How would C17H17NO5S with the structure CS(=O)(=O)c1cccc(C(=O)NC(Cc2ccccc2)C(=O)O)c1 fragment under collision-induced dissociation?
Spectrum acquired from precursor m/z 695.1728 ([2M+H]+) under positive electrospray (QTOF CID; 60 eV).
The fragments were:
120.080:14
183.011:100
302.084:6
CCS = 247.3
